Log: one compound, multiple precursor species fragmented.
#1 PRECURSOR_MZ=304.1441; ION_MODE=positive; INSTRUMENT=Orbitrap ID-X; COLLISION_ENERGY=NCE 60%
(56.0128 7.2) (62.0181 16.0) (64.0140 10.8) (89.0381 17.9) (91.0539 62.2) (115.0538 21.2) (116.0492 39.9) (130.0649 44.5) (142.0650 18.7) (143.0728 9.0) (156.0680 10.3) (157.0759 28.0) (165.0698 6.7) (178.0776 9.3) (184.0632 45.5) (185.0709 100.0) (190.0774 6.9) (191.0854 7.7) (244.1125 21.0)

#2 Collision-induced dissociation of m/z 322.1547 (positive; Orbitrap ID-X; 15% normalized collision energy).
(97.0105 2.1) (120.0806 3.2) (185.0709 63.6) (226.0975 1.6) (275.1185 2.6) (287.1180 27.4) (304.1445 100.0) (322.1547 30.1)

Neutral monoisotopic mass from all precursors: 321.1474 from 304.1441 as [M+H-H2O]+, 321.1474 from 322.1547 as [M+H]+.
FORMULA: C19H19N3O2
FRAGMENTS: from the [M+H]+ precursor, 304.1445 C19H18N3O+, 287.1180 C19H15N2O+, 185.0709 C11H9N2O+, 120.0806 C8H10N+
SMILES: OC(CNCc1cccc(Oc2ncccn2)c1)c1ccccc1
